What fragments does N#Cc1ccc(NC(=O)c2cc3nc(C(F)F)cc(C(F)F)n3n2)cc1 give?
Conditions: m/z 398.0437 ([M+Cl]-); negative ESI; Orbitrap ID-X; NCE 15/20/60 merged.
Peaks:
65.0138 (71), 138.0087 (78), 151.0100 (295), 158.0147 (208), 178.0208 (118), 218.0330 (999), 362.0650 (956)
